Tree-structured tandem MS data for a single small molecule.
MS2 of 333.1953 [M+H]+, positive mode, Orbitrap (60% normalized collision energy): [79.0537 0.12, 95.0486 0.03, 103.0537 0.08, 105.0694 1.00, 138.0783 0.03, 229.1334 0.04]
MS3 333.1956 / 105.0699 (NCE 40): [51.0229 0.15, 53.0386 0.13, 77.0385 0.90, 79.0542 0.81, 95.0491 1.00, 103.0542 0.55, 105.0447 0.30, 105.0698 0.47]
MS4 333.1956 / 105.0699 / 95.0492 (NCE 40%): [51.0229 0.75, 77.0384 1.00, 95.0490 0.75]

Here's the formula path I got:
C22H25N2O+, minus C14H16N2O gives C8H9+
{"formula": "C22H24N2O", "smiles": "Cc1cc(NCCc2ccccc2)cc(=O)n1CCc1ccccc1"}
